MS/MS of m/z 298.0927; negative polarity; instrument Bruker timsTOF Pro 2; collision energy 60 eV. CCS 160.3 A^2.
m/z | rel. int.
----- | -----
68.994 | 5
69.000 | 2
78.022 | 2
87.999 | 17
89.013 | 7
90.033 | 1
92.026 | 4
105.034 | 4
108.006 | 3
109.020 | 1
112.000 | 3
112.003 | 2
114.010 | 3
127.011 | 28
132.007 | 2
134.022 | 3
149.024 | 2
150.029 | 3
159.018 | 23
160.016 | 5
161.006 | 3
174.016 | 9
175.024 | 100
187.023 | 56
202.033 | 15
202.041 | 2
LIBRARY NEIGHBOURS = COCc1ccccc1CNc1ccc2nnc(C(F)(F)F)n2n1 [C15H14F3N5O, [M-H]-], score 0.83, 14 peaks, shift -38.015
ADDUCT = [M-H]-
CANDIDATE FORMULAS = C14H16ClF2N3 (-0.4 ppm), C12H12F3N5O (+1.9 ppm), C11H16F3NO5 (+6.4 ppm); 33 CHNOPSFCl formulas within 10 ppm
FORMULA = C12H12F3N5O
SMILES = OCC1C=CC(Nc2ccc3nnc(C(F)(F)F)n3n2)C1
